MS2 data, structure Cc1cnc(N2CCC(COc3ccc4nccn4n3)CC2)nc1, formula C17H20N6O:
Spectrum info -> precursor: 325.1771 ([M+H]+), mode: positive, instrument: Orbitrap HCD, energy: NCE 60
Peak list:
mz,intensity,formula
55.0540,10,C4H7+
122.0709,27,C6H8N3+
136.0866,17,C7H10N3+
149.0713,11,
150.0783,10,
190.1335,100,C11H16N3+
